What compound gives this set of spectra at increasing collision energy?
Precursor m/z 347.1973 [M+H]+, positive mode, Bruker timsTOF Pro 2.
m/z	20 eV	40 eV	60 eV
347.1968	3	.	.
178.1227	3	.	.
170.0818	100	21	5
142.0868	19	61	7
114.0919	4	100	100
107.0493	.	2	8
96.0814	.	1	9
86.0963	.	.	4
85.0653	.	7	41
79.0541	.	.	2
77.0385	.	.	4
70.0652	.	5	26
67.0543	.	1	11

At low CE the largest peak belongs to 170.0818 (C8H12NO3+); by high CE, 114.0919 (C6H12NO+) is largest.
{"fragments": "170.0818 C8H12NO3+, 142.0868 C7H12NO2+, 114.0919 C6H12NO+, 85.0653 C5H9O+, 70.0652 C4H8N+, 67.0543 C5H7+", "formula": "C19H26N2O4", "smiles": "C1(=O)C(O)CCCCN1CC(=O)N1Cc2ccccc2OC(C)(C)C1"}
